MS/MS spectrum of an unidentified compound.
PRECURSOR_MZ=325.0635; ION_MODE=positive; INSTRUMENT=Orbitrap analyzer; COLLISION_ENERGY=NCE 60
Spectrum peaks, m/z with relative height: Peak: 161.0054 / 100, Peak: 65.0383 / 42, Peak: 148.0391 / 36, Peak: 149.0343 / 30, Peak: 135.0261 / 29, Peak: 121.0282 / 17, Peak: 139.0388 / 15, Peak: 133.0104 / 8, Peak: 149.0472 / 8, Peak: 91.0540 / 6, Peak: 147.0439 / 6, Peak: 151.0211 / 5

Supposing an [M+H]+ ion, M works out to 325.0635 - 1.0073 = 324.0562 Da.
49 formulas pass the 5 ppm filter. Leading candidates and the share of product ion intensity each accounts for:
C17H12N2O3S -2.0 ppm, 100%
C12H12F4N2O2S +2.0 ppm, 100%
C8H14FN6O3PS -2.3 ppm, 100%
Result: C17H12N2O3S (-2.0 ppm, RDBE 13). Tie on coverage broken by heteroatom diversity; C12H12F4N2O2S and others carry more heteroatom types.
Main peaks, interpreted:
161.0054 C9H5OS+, loss of C8H8N2O2
149.0343 C7H5N2O2+, loss of C10H8OS
148.0391 C8H6NO2+, loss of C9H7NOS
135.0261 C8H7S+, loss of C9H6N2O3
133.0104 C8H5S+, loss of C9H8N2O3
121.0282 C7H5O2+, loss of C10H8N2OS
65.0383 C5H5+, loss of C12H8N2O3S
Candidate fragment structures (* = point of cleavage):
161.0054 *C(=O)c1csc2ccccc12
148.0391 *N=Cc1ccc2c(c1)OCO2
135.0261 *c1csc2ccccc12
133.0104 *c1csc2ccccc12
Hence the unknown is O=C(NN=Cc1ccc2c(c1)OCO2)c1csc2ccccc12, corresponding to C17H12N2O3S.
